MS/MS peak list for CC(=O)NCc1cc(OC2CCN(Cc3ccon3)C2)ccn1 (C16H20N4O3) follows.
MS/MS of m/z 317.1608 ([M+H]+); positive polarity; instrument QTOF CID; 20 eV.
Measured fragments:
| m/z | rel. int. | ion |
|---|---|---|
| 82.0657 | 62 | C5H8N+ |
| 84.0813 | 25 | C5H10N+ |
| 94.0655 | 22 | C6H8N+ |
| 123.0558 | 25 | C6H7N2O+ |
| 151.0872 | 999 | C8H11N2O+ |
| 167.0817 | 134 | C8H11N2O2+ |
| 317.1611 | 155 | C16H21N4O3+ |
Ion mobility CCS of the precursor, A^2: 170.1
